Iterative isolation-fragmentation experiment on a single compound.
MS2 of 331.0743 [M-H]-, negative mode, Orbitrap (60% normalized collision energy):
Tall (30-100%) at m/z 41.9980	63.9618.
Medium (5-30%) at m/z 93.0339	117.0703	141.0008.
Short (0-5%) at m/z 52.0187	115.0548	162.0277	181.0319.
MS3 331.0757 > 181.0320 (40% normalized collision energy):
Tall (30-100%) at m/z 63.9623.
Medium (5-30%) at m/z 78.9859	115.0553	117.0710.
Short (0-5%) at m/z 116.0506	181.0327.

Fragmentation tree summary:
C16H15N2O4S- -(C7H6N2O2)-> C9H9O2S-
Q: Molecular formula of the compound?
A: C16H16N2O4S
Q: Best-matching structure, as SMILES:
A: c12ccccc1C(C(=O)NOCc1cccnc1)CCS2(=O)=O
